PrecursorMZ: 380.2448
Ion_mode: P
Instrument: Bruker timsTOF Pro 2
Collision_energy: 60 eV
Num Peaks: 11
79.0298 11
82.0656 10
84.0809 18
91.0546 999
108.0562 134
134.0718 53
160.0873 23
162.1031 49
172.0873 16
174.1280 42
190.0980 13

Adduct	[M+H]+
Formula	C22H29N5O
Smiles	O=C(NC1CCCN(Cc2ccccc2)C1)C1CCN(c2cnccn2)CC1
Name	N-(1-benzylpiperidin-3-yl)-1-(pyrazin-2-yl)piperidine-4-carboxamide
